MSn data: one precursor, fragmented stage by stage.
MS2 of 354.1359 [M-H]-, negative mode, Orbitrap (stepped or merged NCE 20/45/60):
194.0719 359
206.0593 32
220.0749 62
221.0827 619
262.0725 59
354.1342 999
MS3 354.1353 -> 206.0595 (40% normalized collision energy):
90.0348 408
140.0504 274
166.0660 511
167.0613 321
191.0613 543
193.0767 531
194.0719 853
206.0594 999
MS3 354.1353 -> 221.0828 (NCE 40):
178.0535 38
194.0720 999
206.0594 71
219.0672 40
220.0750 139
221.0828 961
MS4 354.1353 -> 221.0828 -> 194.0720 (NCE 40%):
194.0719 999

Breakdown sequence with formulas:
C21H16N5O- -(C9H10NO)-> C12H6N4-
C21H16N5O- -(C8H7NO)-> C13H9N4- -(CHN)-> C12H8N3-
- What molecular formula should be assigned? C21H17N5O
- Tentative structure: O=C1Nc2cc3[nH]nc(-c4ccncc4)c3cc2CN1Cc1ccccc1
